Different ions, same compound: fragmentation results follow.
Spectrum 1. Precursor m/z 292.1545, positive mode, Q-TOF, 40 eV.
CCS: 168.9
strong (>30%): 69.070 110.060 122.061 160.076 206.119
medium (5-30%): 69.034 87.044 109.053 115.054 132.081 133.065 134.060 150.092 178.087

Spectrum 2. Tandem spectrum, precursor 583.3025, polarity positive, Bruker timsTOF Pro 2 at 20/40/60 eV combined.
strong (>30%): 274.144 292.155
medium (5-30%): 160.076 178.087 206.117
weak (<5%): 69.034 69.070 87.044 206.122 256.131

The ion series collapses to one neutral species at 291.1472 from 292.1545 as [M+H]+, 291.1476 from 583.3025 as [2M+H]+.
So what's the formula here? C16H21NO4. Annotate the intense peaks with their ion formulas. from the [M+H]+ precursor, 206.119 C12H16NO2+, 160.076 C10H10NO+, 122.061 C7H8NO+, 110.060 C6H8NO+, 69.070 C5H9+. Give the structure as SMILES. O=C(O)CCCOc1ccc(NC(=O)C2CCCC2)cc1. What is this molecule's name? 4-(4-cyclopentaneamidophenoxy)butanoic acid.
